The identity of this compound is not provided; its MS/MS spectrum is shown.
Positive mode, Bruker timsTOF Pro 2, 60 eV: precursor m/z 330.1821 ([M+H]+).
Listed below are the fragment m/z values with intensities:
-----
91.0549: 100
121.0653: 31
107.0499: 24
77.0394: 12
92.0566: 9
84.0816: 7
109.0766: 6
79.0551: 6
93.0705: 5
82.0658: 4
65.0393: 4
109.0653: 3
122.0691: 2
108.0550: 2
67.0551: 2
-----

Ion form [M+H]+; neutral M computed as 330.1821 - 1.0073 = 329.1748.
Q: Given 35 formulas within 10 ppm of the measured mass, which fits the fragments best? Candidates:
C15H24FN3O4 -0.8 ppm, 100%
C18H23N3O3 +2.7 ppm, 100%
C12H24N7O2P +5.8 ppm, 100%
C11H20FN9O2 +7.4 ppm, 100%
C15H27N3O3S -7.6 ppm, 100%
Rather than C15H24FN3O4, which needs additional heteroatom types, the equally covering C18H23N3O3 is selected (+2.7 ppm, RDBE 9).
Consistent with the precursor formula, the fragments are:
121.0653 C8H9O+, loss of C10H15N3O2
109.0766 C6H9N2+, loss of C12H15NO3
107.0499 C7H7O+, loss of C11H17N3O2
91.0549 C7H7+, loss of C11H17N3O3
84.0816 C5H10N+, loss of C13H14N2O3
79.0551 C6H7+, loss of C12H17N3O3
77.0394 C6H5+, loss of C12H19N3O3; phenyl
Substructure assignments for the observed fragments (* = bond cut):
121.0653 *C(*)Oc1ccccc1C
107.0499 *Oc1ccccc1C
91.0549 *c1ccccc1C
84.0816 *NC1(*)CCCC1
The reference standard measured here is 2-(2-methylphenoxy)-N-[1-(1,2,4-oxadiazol-3-yl)cyclopentyl]butanamide, C18H23N3O3, CCC(Oc1ccccc1C)C(=O)NC1(c2ncon2)CCCC1.
